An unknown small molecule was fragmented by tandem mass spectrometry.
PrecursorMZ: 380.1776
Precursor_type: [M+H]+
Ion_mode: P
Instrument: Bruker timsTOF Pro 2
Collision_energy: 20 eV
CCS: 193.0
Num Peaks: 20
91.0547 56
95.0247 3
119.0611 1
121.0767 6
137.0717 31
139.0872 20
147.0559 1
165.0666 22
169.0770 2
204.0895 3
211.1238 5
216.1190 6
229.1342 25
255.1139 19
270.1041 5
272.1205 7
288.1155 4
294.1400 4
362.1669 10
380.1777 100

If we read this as [M+H]+, the neutral should be 380.1776 - 1.0073 = 379.1703 Da.
78 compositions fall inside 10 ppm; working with C22H22FN3O2 (+1.9 ppm; RDBE 13).
Annotated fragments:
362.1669 C22H21FN3O+, loss of water (H2O)
294.1400 C18H17FN3+, loss of C4H6O2
272.1205 C15H15FN3O+, loss of C7H8O
270.1041 C15H13FN3O+, loss of C7H10O
255.1139 C15H15N2O2+, loss of C7H8FN
165.0666 C8H9N2O2+, loss of C14H14FN
91.0547 C7H7+, loss of C15H16FN3O2; benzyl/tropylium
Rough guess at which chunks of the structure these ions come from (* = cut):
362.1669 *CCC(C(=O)Nc1ccc(F)cc1C)C(*)c1ccnn1Cc1ccccc1
255.1139 *C(=O)C1CCOC1c1ccnn1Cc1ccccc1
165.0666 *C(=O)C1CCOC1c1ccnn1*
91.0547 *Cc1ccccc1
The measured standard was (2S,3S)-2-(1-benzyl-1H-pyrazol-5-yl)-N-(4-fluoro-2-methylphenyl)oxolane-3-carboxamide (C22H22FN3O2), SMILES Cc1cc(F)ccc1NC(=O)C1CCOC1c1ccnn1Cc1ccccc1.
